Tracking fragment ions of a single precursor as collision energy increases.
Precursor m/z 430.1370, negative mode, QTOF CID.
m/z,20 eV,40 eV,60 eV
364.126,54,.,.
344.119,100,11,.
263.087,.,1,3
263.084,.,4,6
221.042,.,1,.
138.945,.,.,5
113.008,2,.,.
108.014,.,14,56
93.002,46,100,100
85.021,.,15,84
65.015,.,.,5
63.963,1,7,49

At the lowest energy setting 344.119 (C16H18N5O2S-) is the base peak; at the highest, 93.002 (C2H5O2S-) is.
So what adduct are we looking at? [M+HCOO]-
Which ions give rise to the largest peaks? 344.119 C16H18N5O2S-; 93.002 C2H5O2S-; 63.963 O2S-
Which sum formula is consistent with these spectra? C16H21F2N5O2S
Identify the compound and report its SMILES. CCS(=O)(=O)N1CCc2c(cccc2NCc2ncnn2CC(F)F)C1
